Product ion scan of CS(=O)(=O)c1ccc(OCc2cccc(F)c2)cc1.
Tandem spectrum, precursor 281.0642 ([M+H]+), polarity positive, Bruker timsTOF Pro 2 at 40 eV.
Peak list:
83.029:8.6,109.045:100.0 C7H6F+,152.062:2.4 C12H8+
